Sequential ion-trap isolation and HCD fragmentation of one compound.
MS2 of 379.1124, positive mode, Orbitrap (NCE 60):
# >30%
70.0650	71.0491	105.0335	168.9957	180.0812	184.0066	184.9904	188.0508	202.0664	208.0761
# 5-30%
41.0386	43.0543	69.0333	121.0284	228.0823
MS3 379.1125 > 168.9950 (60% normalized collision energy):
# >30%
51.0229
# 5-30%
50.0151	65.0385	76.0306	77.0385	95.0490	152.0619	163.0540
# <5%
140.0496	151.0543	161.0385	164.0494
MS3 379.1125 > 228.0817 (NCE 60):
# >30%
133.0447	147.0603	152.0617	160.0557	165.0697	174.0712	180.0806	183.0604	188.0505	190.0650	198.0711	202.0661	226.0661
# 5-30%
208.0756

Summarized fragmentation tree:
C18H20FN2O4S+ -(C11H15FN2O)-> C7H5O3S+
C18H20FN2O4S+ -(C4H9NO3S)-> C14H11FNO+
- Ionized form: [M+H]+
- Based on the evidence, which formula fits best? C18H19FN2O4S
- Compound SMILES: c1c(NC(=O)c2cccc(S(=O)(=O)NC3CCOC3)c2)ccc(F)c1C
